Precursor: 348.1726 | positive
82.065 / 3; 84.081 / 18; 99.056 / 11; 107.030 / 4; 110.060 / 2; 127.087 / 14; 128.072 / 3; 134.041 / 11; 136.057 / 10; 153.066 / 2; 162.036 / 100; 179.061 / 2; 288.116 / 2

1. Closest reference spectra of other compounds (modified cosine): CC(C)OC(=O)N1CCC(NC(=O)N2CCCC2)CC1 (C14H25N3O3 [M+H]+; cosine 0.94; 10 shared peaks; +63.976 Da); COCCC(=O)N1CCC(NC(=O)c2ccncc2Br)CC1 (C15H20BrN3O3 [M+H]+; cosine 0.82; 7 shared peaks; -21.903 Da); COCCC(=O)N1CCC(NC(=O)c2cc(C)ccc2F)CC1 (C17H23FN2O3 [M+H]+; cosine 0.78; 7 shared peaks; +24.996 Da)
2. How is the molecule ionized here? [M+H]+
3. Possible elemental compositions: C18H22FN3O3 (+2.3 ppm), C15H27Cl2N5 (+2.8 ppm), C13H22F5N3O2 (+6.1 ppm); 51 CHNOPSFCl formulas within 10 ppm
4. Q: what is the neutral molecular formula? C18H22FN3O3
5. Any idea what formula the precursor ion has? C18H23FN3O3+
6. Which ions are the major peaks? 162.036 C9H5FNO+, 136.057 C8H7FN+, 134.041 C8H5FN+, 127.087 C6H11N2O+, 84.081 C5H10N+
7. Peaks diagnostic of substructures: 84.081 = tetrahydropyridinium (piperidine type)
8. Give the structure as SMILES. CC(C)OC(=O)N1CCC(NC(=O)c2cc3c(F)cccc3[nH]2)CC1
9. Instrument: Bruker timsTOF Pro 2
10. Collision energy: 40 eV
11. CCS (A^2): 185.1
